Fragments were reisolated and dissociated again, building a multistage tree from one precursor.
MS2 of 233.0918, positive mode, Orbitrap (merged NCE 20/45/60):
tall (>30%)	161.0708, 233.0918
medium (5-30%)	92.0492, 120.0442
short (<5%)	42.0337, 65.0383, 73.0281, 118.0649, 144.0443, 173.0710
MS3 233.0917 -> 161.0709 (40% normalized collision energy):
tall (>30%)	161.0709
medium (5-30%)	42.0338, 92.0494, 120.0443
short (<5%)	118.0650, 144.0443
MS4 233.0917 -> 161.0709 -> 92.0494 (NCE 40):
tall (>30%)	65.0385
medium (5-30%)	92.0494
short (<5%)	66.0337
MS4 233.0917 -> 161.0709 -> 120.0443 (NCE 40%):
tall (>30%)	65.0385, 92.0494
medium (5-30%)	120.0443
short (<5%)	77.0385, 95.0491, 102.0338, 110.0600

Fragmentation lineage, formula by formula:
C12H13N2O3+ -(C3H4O2)-> C9H9N2O+ -(C2H3N)-> C7H6NO+
1. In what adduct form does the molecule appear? [M+H]+
2. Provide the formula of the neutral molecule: C12H12N2O3
3. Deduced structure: Cc1nc2ccccc2c(=O)n1CCC(=O)O
4. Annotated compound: 3-(2-METHYL-4-OXO-4H-QUINAZOLIN-3-YL)-PROPIONIC ACID
